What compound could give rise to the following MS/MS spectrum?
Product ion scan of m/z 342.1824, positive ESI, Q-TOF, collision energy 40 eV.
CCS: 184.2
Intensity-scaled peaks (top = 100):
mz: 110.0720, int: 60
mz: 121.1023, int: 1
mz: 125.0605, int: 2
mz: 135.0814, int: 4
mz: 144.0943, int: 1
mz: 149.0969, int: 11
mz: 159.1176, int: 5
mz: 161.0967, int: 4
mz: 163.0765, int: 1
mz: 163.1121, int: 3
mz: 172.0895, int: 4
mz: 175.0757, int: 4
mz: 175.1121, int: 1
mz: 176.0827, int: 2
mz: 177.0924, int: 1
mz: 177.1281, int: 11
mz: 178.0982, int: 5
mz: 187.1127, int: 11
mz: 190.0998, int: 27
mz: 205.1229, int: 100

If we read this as [M+H]+, the neutral should be 342.1824 - 1.0073 = 341.1751 Da.
Only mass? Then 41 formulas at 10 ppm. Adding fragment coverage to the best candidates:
C16H24FN3O4 +0.1 ppm, 100%
C17H28NO4P -1.4 ppm, 100%
C19H23N3O3 +3.5 ppm, 100%
Equal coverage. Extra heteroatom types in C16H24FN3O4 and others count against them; C19H23N3O3 stands (+3.5 ppm, RDBE 10).
Annotated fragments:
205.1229 C13H17O2+, loss of C6H7N3O
187.1127 C13H15O+, loss of C6H9N3O2
177.1281 C12H17O+, loss of C7H7N3O2
149.0969 C10H13O+, loss of C9H11N3O2
110.0720 C5H8N3+, loss of C14H16O3
Suggested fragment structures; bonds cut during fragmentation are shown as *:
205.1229 *C1(C)CCc2c(C)c(O)c(C)c(C)c2O1
187.1127 *c1c(C)c(C)c2c(c1C)CCC(*)(C)O2
149.0969 *Cc1c(*)c(C)c(C)c(O)c1C
110.0720 *N1CCn2nccc21
ID: Cc1c(C)c2c(c(C)c1O)CCC(C)(C(=O)N1CCn3nccc31)O2  FORMULA: C19H23N3O3
